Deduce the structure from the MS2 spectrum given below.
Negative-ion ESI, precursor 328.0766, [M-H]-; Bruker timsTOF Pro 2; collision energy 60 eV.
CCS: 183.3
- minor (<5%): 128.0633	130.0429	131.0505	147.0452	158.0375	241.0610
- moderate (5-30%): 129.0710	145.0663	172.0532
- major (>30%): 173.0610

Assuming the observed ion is [M-H]-, M is 328.0766 + 1.0073 = 329.0839 Da.
Accurate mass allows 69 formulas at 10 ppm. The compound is C16H15N3O3S (+1.4 ppm, 11 rings plus double bonds).
Working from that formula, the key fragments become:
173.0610 C11H9O2-, loss of C5H5N3OS
145.0663 C10H9O-, loss of C6H5N3O2S
129.0710 C10H9-, loss of C6H5N3O3S
With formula C16H15N3O3S, the structure that explains the spectrum is CCc1nnc(NC(=O)c2cc(=O)c3c(C)cc(C)cc3o2)s1.
